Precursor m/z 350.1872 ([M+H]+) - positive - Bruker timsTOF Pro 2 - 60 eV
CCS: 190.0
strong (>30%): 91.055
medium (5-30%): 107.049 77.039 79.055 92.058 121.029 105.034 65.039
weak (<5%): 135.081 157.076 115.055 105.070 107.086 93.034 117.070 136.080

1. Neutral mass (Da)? 349.1790
2. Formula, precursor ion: C21H24N3O2+
3. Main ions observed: 157.076 C10H9N2+, 135.081 C9H11O+, 107.049 C7H7O+, 105.034 C7H5O+, 91.055 C7H7+, 79.055 C6H7+, 77.039 C6H5+, 65.039 C5H5+
4. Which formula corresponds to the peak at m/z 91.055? C7H7+
5. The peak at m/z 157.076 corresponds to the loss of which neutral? C11H15NO2
6. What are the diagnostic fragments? 105.034 = benzoyl; 91.055 = benzyl/tropylium; 77.039 = phenyl
7. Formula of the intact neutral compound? C21H23N3O2
8. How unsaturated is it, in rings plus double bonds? 12
9. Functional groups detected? amide; benzene ring; pyrazole
10. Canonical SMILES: CCOc1ccccc1CN(C)C(=O)c1ccc(Cn2cccn2)cc1
11. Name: N-[(2-ethoxyphenyl)methyl]-N-methyl-4-[(1H-pyrazol-1-yl)methyl]benzamide
